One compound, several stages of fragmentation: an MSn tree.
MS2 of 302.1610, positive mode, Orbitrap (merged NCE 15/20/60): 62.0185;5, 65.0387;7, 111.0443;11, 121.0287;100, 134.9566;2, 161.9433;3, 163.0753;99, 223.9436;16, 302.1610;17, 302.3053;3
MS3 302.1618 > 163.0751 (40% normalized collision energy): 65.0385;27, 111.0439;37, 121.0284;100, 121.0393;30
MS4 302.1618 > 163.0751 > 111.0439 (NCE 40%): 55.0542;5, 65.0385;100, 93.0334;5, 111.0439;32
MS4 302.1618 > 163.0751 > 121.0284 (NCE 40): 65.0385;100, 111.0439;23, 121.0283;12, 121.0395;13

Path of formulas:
C15H20N5O2+ -(C5H9N5)-> C10H11O2+ -(C4H4)-> C6H7O2+
C15H20N5O2+ -(C5H9N5)-> C10H11O2+ -(C3H6)-> C7H5O2+
Which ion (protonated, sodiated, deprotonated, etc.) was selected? [M+H]+. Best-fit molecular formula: C15H19N5O2. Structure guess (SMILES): CC(C)Oc1ccc(C(=O)N2CCC(c3nn[nH]n3)C2)cc1.
